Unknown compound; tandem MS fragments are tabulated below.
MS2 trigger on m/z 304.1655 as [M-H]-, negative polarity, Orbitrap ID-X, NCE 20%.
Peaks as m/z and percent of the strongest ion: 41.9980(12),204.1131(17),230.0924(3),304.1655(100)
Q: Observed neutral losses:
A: C5H8O2 (a Boc group, as isobutene + CO2) to 204.1131
Q: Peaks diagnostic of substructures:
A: 41.9980 = cyanate
Q: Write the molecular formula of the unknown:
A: C16H23N3O3
Q: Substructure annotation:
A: amide, aniline nitrogen, carbamate, benzene ring, pyrrolidine
Q: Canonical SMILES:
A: CC(C)(C)OC(=O)N1CCC(C(=O)Nc2ccccc2N)C1
